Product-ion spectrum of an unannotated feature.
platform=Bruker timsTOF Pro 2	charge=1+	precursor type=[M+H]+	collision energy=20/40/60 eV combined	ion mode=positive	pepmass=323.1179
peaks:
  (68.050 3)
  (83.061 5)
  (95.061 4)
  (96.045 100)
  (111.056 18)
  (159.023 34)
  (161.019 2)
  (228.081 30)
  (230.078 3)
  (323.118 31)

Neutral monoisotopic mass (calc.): 322.1100
What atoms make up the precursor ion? C14H19N4O3S+
Can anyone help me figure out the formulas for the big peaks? 228.081 C9H14N3O2S+; 96.045 C5H6NO+; 95.061 C5H7N2+; 83.061 C4H7N2+; 68.050 C4H6N+
Determine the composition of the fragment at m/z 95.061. C5H7N2+
Which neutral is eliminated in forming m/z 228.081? C5H5NO
What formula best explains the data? C14H18N4O3S
How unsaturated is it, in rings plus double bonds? 8
Which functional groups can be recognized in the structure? sulfonamide, pyridine, pyrrolidine, pyrazole
Enter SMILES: Cc1cnn(C)c1S(=O)(=O)N1CCC(Oc2ccncc2)C1
